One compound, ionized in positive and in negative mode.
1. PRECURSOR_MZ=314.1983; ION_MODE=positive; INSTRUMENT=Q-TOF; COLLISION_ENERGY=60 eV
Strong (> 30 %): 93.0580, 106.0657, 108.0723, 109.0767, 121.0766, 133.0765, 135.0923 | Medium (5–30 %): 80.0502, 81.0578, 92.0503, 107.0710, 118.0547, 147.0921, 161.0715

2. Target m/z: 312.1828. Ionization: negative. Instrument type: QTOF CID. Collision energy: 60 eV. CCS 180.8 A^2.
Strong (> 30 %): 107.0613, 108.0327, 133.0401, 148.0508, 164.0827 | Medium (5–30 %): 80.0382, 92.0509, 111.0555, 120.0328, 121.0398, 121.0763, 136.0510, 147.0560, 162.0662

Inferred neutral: 313.1910 from 314.1983 as [M+H]+; 313.1901 from 312.1828 as [M-H]-
Q: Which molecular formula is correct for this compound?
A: C17H23N5O
Q: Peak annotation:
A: from the [M+H]+ precursor, 135.0923 C8H11N2+; 133.0765 C8H9N2+; 121.0766 C7H9N2+; 109.0767 C6H9N2+; 93.0580 C6H7N+
Q: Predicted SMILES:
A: Cc1cc(N2CCCC(c3n[nH]cc3C(=O)N(C)C)C2)ccn1
Q: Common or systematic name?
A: N,N-dimethyl-3-[1-(2-methylpyridin-4-yl)piperidin-3-yl]-1H-pyrazole-4-carboxamide
